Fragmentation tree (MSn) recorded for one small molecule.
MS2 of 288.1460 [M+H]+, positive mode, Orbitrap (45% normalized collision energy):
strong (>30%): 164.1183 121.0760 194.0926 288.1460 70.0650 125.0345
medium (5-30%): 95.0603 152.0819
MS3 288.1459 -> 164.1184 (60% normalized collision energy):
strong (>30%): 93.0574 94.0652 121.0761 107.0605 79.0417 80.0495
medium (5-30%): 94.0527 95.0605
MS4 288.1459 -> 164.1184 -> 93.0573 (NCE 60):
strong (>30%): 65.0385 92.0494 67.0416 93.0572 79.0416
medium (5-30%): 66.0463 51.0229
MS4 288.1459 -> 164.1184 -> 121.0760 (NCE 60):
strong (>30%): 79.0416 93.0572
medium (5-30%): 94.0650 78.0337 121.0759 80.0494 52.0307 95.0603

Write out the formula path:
C14H18N5O2+ -(C5H4N2O2)-> C9H14N3+ -(C2H5N)-> C7H9N2+
{"formula": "C14H17N5O2", "smiles": "c1cnccc1N1CCN(C(=O)c2c[nH]c(=O)n2C)CC1"}
